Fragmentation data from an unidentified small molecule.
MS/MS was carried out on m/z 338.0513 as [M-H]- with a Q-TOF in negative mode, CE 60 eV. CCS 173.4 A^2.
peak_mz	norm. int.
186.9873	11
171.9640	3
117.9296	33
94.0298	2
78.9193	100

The [M-H]- assignment implies a neutral mass of 338.0513 + 1.0073 = 339.0586 Da.
Allowing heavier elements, C14H18BrN3O2 fits at +1.0 ppm (RDBE 7).
With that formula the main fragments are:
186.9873 C6H8BrN2-, loss of C8H9NO2
78.9193 Br-, loss of C14H17N3O2; bromide
Product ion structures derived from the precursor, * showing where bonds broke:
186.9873 *c1[nH]nc(C(C)C)c1Br
The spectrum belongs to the C14H18BrN3O2 compound CC(C)c1n[nH]c(C(=O)N(C)C(C)c2ccco2)c1Br.
Mirror-image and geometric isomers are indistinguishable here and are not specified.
